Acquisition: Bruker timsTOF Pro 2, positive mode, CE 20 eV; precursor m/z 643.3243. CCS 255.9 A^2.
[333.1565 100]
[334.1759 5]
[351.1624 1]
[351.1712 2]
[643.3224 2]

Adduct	[2M+Na]+
Neutral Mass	310.1681
Formula	C19H22N2O2
